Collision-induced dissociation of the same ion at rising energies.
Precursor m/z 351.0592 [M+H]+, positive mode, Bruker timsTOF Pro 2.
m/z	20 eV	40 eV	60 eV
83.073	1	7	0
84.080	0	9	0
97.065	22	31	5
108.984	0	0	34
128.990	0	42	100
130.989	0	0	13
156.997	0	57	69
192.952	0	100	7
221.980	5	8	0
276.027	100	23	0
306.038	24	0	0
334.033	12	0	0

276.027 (C11H12ClFNO2S+) dominates at low energy and 128.990 (C6H3ClF+) at high energy.
1. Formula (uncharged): C13H16ClFN2O4S
2. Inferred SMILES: C1CC(CNS(=O)(=O)c2ccc(F)c(Cl)c2)(C(N)=O)CCO1
3. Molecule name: 4-[(3-chloro-4-fluorobenzenesulfonamido)methyl]oxane-4-carboxamide
